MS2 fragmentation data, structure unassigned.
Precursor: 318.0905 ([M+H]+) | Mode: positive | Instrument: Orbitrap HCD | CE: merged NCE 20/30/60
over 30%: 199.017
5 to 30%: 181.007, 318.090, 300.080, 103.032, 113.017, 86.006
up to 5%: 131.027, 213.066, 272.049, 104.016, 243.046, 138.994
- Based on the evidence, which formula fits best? C15H15N3O3S
- Connectivity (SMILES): CCOc1ccc(NC(=O)c2cnc3n(c2=O)CCS3)cc1
